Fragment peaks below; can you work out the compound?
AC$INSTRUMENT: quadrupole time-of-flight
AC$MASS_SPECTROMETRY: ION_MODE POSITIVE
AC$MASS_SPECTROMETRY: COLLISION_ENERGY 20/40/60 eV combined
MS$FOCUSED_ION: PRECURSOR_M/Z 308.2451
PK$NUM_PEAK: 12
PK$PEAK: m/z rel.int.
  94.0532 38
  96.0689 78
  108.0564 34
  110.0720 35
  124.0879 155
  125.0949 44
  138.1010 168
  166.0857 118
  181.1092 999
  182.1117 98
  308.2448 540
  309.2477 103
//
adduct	[M+H]+
formula	C16H29N5O
groups	aniline nitrogen; urea; imidazole
smiles	CN(C)c1ncc(CNC(=O)N(C)C2CCCCCC2)n1C
